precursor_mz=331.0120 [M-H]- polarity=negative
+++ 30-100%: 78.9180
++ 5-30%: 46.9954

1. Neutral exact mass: 332.0194
2. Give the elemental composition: C12H17BrN2O2S
3. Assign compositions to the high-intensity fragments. 46.9954 CH3S-
4. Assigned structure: COC(CCSC)CNC(=O)c1cncc(Br)c1
5. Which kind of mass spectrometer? Orbitrap ID-X
6. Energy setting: NCE 60%
